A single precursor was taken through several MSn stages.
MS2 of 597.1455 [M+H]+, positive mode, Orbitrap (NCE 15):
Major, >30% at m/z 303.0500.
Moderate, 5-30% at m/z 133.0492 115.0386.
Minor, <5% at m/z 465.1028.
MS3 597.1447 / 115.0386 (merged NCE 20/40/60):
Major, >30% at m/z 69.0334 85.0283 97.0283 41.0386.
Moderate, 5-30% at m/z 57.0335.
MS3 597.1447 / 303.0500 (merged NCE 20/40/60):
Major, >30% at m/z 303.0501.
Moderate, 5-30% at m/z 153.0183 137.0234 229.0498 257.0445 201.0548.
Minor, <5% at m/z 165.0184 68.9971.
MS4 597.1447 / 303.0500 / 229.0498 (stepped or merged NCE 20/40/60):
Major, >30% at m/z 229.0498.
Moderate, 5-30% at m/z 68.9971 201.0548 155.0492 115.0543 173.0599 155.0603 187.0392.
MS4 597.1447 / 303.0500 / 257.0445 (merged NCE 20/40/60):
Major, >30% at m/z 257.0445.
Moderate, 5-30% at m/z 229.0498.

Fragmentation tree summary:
C26H29O16+, minus C21H22O13 gives C5H7O3+
C26H29O16+, minus C11H18O9 gives C15H11O7+, minus CH2O2 gives C14H9O5+
formula	C26H28O16
smiles	O=c1c(OC2OC(CO)C(O)C(O)C2OC2OCC(O)(CO)C2O)c(-c2ccc(O)c(O)c2)oc2cc(O)cc(O)c12
main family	Asteraceae
